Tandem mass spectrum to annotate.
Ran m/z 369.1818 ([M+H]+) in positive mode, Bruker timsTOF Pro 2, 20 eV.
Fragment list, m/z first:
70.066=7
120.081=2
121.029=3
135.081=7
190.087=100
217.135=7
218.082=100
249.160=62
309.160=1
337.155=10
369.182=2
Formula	C21H24N2O4
Smiles	c1cc(CNC(=O)C2CCCN2C(=O)c2ccccc2O)ccc1COC
